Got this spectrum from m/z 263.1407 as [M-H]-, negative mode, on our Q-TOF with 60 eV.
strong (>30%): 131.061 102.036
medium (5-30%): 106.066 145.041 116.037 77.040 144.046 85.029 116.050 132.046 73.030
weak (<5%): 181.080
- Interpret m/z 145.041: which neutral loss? C6H14O2
- MolecularFormula: C14H20N2O3
- Deduced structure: C1(O)(CNC(=O)c2ccccc2NC)CCOC1C
